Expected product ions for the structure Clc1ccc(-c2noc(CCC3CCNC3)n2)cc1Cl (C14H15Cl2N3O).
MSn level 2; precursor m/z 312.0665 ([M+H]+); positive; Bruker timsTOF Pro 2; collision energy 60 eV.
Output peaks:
67.042 | 0.137; 80.050 | 0.134; 82.066 | 1.000; 108.985 | 0.026; 132.961 | 0.025; 144.962 | 0.137; 171.973 | 0.033; 184.966 | 0.024
CCS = 173.8
